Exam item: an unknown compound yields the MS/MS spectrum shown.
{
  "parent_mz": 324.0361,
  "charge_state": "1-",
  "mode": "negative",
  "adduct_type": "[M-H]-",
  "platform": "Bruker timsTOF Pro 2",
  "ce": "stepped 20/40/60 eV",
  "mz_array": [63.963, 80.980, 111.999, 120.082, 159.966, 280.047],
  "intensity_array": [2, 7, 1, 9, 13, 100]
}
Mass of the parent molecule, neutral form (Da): 325.0442. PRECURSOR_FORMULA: C14H14NO4S2-. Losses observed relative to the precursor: CO2 (carbon dioxide) to 280.047. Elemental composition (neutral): C14H15NO4S2. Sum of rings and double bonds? 8. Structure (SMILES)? CCN(c1ccccc1)S(=O)(=O)c1cc(C)c(C(=O)O)s1. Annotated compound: 5-[ethyl(phenyl)sulfamoyl]-3-methylthiophene-2-carboxylic acid.
